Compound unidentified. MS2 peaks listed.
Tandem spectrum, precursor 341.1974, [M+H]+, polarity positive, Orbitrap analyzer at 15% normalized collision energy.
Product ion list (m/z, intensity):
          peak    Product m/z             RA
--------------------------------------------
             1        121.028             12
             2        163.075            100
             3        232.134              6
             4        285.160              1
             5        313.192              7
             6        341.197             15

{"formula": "C19H24N4O2", "smiles": "c1cc(C(=O)N2CCC(n3cc(C4CC4)nn3)C2)ccc1OC(C)C"}
